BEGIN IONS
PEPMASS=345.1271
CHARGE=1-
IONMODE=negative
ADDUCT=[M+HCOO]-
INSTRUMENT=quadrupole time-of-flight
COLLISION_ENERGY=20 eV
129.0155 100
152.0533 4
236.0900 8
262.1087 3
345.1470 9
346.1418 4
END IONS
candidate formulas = C7H18F2N8OS (-1.1 ppm), C14H18F2N2O3 (+1.2 ppm), C12H15F3N6 (-7.1 ppm), C12H18ClFN6 (+7.8 ppm); 36 CHNOPSFCl formulas within 10 ppm
formula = C14H18F2N2O3
precursor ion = C15H19F2N2O5-
fragments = 129.0155 C6H3F2O-
smiles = O=C(NCCOc1ccc(F)cc1F)NCC1CCCO1
